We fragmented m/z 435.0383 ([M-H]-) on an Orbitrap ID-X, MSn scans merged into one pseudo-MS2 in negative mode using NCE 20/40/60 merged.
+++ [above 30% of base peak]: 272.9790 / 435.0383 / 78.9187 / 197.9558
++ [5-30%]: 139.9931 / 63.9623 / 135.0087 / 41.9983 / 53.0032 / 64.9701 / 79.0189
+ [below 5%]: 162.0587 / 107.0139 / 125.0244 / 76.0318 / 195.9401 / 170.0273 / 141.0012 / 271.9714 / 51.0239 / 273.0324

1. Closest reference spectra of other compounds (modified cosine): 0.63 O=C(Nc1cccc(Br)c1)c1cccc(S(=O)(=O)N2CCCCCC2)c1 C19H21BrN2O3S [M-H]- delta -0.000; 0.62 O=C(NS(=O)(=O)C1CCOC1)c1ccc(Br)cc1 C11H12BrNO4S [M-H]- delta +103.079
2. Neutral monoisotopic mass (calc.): 436.0456
3. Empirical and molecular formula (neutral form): C19H21BrN2O3S
4. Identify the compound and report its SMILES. CN(C1CCCC1)S(=O)(=O)c1ccc(C(=O)Nc2cccc(Br)c2)cc1
